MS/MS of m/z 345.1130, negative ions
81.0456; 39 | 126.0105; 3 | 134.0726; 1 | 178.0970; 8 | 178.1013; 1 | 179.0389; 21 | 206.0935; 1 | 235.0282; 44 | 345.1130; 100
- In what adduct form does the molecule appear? [M-H]-
- Exact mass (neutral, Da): 346.1197
- Formula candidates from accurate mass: C12H22ClF3N4S (-0.9 ppm), C17H19ClN4O2 (+1.8 ppm), C13H15ClN10 (+9.6 ppm); 89 CHNOPSFCl formulas within 10 ppm
- Composition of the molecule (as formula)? C17H19ClN4O2
- What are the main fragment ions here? 235.0282 C11H8ClN2O2-, 179.0389 C9H8ClN2-, 178.0970 C9H12N3O-, 81.0456 C4H5N2-
- Compound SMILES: CCn1nc(C)cc1C(=O)NC1CCN(c2cccc(Cl)c2)C1=O
- Instrument: Bruker timsTOF Pro 2
- CE: stepped 20/40/60 eV
- Collision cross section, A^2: 188.3
